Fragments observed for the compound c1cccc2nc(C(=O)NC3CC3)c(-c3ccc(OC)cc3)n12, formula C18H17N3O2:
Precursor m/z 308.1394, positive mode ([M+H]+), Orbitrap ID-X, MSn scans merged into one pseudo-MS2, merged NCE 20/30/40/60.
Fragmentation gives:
119.0491;0.312
152.0494;0.098
153.0572;0.274
179.0604;0.744
180.0682;0.761
192.0682;0.093
207.0554;0.477
208.0632;1.000
220.0633;0.092
222.0789;0.251
251.0816;0.462
269.0922;0.452
